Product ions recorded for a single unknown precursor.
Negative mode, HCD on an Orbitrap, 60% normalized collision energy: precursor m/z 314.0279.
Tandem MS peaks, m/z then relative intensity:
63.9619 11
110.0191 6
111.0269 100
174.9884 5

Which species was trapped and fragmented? [M-H]-. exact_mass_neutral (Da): 315.0347. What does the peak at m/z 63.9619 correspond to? O2S-. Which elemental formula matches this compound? C11H13N3O4S2. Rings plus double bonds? 7. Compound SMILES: Cc1cc(S(=O)(=O)Nc2cnn(CC(=O)O)c2)c(C)s1.
